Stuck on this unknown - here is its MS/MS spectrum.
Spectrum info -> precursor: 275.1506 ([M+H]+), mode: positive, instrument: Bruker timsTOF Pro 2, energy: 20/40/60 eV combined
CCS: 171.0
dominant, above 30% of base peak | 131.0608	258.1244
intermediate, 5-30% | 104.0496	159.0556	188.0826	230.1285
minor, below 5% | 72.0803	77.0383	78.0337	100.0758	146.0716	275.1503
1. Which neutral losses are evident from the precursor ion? H3N (ammonia) to 258.1244
2. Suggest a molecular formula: C14H18N4O2
3. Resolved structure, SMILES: CC(C)(CNC(=O)Cc1c[nH]c2ncccc12)C(N)=O
